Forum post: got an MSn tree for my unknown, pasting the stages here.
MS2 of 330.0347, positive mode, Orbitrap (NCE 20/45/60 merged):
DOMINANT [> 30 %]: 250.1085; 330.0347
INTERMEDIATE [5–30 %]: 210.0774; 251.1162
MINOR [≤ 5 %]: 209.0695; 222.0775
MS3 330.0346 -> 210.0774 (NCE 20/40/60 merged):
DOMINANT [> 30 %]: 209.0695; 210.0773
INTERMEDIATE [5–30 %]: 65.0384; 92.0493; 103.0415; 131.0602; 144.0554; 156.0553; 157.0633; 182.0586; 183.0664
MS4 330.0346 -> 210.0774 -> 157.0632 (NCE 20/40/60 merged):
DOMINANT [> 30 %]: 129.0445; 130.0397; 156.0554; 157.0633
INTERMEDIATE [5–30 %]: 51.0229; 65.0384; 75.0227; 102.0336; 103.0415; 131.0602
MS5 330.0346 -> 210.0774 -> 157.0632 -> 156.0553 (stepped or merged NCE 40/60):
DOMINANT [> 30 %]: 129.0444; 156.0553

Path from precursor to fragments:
C14H13BrN5+ -(C3H5Br)-> C11H8N5+
Question: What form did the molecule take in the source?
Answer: [M+H]+
Question: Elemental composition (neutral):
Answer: C14H12BrN5
Question: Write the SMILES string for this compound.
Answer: c1(Br)ccccc1Nc1ncnc2c1ncn2C1CC1
